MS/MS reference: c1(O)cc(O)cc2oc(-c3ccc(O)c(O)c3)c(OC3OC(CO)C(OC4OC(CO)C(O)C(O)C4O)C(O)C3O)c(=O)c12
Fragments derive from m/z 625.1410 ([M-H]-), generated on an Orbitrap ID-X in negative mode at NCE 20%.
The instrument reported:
strong (>30%): 300.026 301.034 625.141
medium (5-30%): 178.998
